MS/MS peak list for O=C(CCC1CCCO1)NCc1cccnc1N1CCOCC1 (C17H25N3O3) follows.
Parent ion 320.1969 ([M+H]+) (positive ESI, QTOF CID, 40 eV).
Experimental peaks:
tall (>30%): 177.103 [C10H13N2O+], 121.077 [C7H9N2+], 165.103 [C9H13N2O+], 149.071 [C8H9N2O+]
medium (5-30%): 149.108 [C9H13N2+], 127.076 [C7H11O2+], 133.077 [C8H9N2+], 92.050 [C6H6N+], 134.084 [C8H10N2+], 85.029 [C4H5O2+], 147.092 [C9H11N2+], 159.092 [C10H11N2+]
short (<5%): 81.070 [C6H9+], 148.099 [C9H12N2+], 68.050 [C4H6N+], 85.053 [C4H7NO+]
CCS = 173.4
